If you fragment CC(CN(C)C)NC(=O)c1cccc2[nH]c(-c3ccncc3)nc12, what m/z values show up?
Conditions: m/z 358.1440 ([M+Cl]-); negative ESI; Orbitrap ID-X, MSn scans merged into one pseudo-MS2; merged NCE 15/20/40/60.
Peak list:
major: m/z 322.1657 [C18H20N5O-]
moderate: m/z 193.0640 [C12H7N3-],194.0718 [C12H8N3-],263.0926 [C15H11N4O-]
minor: m/z 168.0564 [C10H6N3-],169.0642 [C10H7N3-],221.0952,264.1006
